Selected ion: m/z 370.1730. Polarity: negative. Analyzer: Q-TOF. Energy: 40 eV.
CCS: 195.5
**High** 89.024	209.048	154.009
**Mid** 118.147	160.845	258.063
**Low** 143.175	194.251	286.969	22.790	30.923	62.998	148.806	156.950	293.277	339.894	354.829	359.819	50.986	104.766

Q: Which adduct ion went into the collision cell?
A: [M-H]-
Q: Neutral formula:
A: C18H24F3N3O2
Q: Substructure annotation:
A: amide; tertiary amine; benzene ring; piperidine; aryl fluoride
Q: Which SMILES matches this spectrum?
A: N1(C(C)C(=O)Nc2ccc(F)c(F)c2F)CCC(C(=O)NCCC)CC1
